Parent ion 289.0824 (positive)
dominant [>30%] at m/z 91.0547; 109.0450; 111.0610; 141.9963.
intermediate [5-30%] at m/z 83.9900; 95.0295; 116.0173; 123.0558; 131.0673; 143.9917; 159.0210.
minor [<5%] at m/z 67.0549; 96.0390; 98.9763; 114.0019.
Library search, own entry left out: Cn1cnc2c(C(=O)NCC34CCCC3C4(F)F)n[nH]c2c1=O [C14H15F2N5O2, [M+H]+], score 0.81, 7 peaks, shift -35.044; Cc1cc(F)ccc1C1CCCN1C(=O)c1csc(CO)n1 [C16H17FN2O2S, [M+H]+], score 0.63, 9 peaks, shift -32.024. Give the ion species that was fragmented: [M+H-H2O]+. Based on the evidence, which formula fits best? C12H16F2N2O3S. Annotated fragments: 159.0210 C5H7N2O2S+; 141.9963 C5H4NO2S+; 131.0673 C7H9F2+; 111.0610 C7H8F+; 109.0450 C7H6F+; 98.9763 C3HNOS+; 95.0295 C6H4F+; 83.9900 C3H2NS+. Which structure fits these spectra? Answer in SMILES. COc1cc(C(=O)NCC2(O)CCC(F)(F)CC2)sn1. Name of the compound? N-[(4,4-difluoro-1-hydroxycyclohexyl)methyl]-3-methoxy-1,2-thiazole-5-carboxamide. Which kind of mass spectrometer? Bruker timsTOF Pro 2. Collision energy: 40 eV. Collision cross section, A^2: 162.7.
